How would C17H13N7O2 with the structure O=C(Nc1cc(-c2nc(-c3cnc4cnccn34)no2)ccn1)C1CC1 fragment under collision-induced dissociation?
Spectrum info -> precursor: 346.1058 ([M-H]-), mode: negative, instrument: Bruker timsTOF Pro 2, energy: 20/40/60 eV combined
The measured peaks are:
intense: m/z 278.0795 346.1060
moderate: m/z 236.0572 250.0621 251.0690 277.0725 304.0589
faint: m/z 158.0468 276.0607
